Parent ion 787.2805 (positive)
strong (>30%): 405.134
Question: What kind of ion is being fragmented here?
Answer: [2M+Na]+
Question: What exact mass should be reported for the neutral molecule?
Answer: 382.1441
Question: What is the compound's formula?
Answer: C20H19FN4O3
Question: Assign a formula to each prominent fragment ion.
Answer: 405.134 C20H19FN4NaO3+
Question: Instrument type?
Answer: Bruker timsTOF Pro 2
Question: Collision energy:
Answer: 20/40/60 eV combined
Question: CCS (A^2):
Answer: 264.1
